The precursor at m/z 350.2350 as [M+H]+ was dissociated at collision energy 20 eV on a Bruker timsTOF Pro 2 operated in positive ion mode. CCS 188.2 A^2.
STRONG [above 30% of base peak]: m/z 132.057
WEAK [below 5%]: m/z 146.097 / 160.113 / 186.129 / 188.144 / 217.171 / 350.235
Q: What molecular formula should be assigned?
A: C21H27N5
Q: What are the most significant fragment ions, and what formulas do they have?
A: 217.171 C14H21N2+; 160.113 C11H14N+; 132.057 C7H6N3+
Q: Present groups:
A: tertiary amine; benzene ring; piperidine; imidazole
Q: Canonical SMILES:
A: CC1CN(Cc2ccccc2)CCC1N(C)Cc1cnc2cnccn12
